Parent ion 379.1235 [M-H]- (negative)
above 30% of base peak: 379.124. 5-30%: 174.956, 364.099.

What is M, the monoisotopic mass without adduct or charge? 380.1307
Which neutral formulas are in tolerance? C20H20N4O2S (+0.2 ppm), C12H21F5N4O2S (+0.6 ppm), C13H25F4N2O2PS (-0.7 ppm), C15H21ClN8S (+2.5 ppm), C13H23ClFN6O2P (+4.0 ppm); 65 CHNOPSFCl formulas within 5 ppm
Neutral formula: C20H20N4O2S
Major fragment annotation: 364.099 C19H16N4O2S-
Equivalents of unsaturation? 13
Structure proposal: COc1ccc(N(C)c2nnc(-c3ccc(NC(=O)C4CC4)cc3)s2)cc1
MS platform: Orbitrap ID-X
Which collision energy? NCE 20%
